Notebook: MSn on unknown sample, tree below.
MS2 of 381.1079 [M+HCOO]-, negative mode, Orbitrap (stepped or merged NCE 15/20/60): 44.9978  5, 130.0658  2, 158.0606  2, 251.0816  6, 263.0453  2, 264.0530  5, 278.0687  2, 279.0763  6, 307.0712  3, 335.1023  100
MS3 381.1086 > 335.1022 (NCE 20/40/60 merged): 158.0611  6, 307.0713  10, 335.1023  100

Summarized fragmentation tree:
C20H17N2O6- -(CH2O2)-> C19H15N2O4-
Which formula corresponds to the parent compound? C19H16N2O4
SMILES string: Cn1cc(C(=O)Nc2ccc3c(c2)OCCO3)c2ccccc2c1=O
Substance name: CeMMEC1
